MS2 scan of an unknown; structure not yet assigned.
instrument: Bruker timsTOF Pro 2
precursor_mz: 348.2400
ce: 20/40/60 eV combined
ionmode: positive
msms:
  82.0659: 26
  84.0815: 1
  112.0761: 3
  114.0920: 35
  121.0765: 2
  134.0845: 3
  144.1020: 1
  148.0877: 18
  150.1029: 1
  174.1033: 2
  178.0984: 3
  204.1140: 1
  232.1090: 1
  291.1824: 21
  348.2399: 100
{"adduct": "[M+H]+", "neutral_mass": "347.2321", "precursor_ion": "C18H30N5O2+", "fragments": "291.1824 C15H23N4O2+; 148.0877 C8H10N3+; 114.0920 C6H12NO+; 82.0659 C5H8N+", "formula": "C18H29N5O2", "rdbe": "7", "groups": "amide; methoxy; tertiary amine; aniline nitrogen; pyridine; piperazine; pyrrolidine", "smiles": "COC1CC(C(=O)NCc2ccnc(N3CCN(C)CC3)c2)N(C)C1"}
